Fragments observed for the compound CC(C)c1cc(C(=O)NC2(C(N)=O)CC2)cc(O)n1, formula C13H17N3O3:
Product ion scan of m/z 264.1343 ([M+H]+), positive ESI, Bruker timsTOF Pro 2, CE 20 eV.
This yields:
TALL, > 30 %: m/z 219.1136 247.1082
MEDIUM, 5–30 %: m/z 137.0840 164.0709 177.0664
SHORT, ≤ 5 %: m/z 264.1349
